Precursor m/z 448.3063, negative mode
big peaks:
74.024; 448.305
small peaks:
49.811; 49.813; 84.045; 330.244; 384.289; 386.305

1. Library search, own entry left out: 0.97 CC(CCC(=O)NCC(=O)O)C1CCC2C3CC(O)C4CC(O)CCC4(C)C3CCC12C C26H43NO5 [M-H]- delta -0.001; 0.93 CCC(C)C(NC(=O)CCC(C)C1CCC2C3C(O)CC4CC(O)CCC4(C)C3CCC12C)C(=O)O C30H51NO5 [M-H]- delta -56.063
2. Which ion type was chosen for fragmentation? [M-H]-
3. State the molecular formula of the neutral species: C26H43NO5
4. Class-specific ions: 74.024 = glycinate
5. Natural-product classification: Terpenoids; Steroids; Cholane steroids
6. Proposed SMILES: CC(CCC(=O)NCC(=O)O)C1CCC2C3C(O)CC4CC(O)CCC4(C)C3CCC12C
7. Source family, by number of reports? Hominidae
8. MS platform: Orbitrap ID-X, MSn scans merged into one pseudo-MS2
9. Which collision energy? stepped or merged NCE 20/40/60
